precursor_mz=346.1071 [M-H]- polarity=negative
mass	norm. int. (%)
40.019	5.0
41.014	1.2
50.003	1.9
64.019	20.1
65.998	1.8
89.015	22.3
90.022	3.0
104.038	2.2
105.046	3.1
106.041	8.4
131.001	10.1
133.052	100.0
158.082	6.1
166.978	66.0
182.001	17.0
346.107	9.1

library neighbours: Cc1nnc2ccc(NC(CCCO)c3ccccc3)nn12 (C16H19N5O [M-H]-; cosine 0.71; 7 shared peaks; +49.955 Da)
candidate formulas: C15H26NO2PS2 (+0.3 ppm), C16H18ClN5O2 (-1.5 ppm), C9H23ClFN7S2 (+4.3 ppm), C11H20F3N3O4S (+4.9 ppm); 41 CHNOPSFCl formulas within 5 ppm
formula: C16H18ClN5O2
fragments: 182.001 C8H5ClNO2-, 133.052 C6H5N4-
smiles: CCOc1c(Cl)cc(CNc2ccc3nc(C)nn3n2)cc1OC
instrument: Orbitrap ID-X, MSn scans merged into one pseudo-MS2
collision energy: NCE 20/30/40/60 merged
